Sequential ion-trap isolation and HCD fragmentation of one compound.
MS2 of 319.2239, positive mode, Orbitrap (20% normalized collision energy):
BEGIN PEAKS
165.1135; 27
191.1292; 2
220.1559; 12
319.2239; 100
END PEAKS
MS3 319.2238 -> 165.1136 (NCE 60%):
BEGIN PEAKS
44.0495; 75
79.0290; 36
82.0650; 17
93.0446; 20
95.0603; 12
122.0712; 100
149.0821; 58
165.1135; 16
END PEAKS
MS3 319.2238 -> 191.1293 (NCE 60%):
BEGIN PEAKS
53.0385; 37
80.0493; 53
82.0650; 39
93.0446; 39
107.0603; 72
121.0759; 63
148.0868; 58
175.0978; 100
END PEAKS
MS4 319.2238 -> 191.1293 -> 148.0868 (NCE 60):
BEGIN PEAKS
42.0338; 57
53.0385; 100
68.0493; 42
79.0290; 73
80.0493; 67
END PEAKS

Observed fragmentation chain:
C16H27N6O+ -(C8H14N2O)-> C8H13N4+
C16H27N6O+ -(C6H12N2O)-> C10H15N4+ -(C2H5N)-> C8H10N3+
adduct	[M+H]+
formula	C16H26N6O
smiles	CN(C)c1ccc(N2CCN(CC(=O)N3CCCC3)CC2)nn1
name	2-{4-[6-(dimethylamino)pyridazin-3-yl]piperazin-1-yl}-1-(pyrrolidin-1-yl)ethan-1-one
